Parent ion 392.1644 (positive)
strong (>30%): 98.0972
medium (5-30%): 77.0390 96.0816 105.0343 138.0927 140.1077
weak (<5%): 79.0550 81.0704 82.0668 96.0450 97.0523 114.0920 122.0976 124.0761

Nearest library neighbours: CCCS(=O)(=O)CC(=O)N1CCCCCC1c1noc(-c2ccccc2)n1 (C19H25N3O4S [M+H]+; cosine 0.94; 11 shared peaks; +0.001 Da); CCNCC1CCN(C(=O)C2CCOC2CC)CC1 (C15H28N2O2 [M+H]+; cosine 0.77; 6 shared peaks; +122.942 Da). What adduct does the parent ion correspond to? [M+H]+. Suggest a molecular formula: C19H25N3O4S. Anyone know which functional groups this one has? amide, sulfone, benzene ring. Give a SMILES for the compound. CC(C)S(=O)(=O)CC(=O)N1CCCCCC1c1noc(-c2ccccc2)n1. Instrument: Bruker timsTOF Pro 2. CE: 60 eV. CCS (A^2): 186.1.
